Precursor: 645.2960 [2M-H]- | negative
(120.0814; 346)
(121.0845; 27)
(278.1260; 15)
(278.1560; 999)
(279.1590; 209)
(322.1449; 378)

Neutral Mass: 323.1521
Formula: C20H21NO3
Fragments: 322.1449 C20H20NO3-; 278.1560 C19H20NO-; 120.0814 C8H10N-
Smiles: CC(C(=O)O)c1cccc(NC(=O)C2CCCc3ccccc32)c1
Instrument: Bruker timsTOF Pro 2
Collision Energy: stepped 20/40/60 eV
Ccs: 249.3
